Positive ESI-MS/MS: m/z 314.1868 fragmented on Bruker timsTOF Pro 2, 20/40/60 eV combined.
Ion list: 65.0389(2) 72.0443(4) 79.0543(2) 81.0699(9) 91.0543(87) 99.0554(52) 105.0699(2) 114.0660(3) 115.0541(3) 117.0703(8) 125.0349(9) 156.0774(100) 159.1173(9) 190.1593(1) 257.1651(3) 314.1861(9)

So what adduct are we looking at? [M+H]+. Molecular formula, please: C18H23N3O2. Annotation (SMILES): Cc1cc(NC(=O)N(C)C2CCC(c3ccccc3)CC2)no1.
